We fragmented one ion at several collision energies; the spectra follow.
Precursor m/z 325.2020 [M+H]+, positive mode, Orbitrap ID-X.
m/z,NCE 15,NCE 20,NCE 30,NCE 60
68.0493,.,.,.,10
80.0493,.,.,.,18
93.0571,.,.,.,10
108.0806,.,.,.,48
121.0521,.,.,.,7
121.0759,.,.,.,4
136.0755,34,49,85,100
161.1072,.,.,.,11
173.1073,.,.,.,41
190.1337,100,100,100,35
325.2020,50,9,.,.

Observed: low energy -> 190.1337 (C11H16N3+) base peak; high energy -> 136.0755 (C8H10NO+) base peak.
Fragments	190.1337 C11H16N3+, 173.1073 C11H13N2+, 161.1072 C10H13N2+, 136.0755 C8H10NO+, 108.0806 C7H10N+, 80.0493 C5H6N+, 68.0493 C4H6N+
Formula	C19H24N4O
Smiles	CC(C)c1[nH]ccc1C(=O)N1Cc2ncccc2N2CCCC2C1
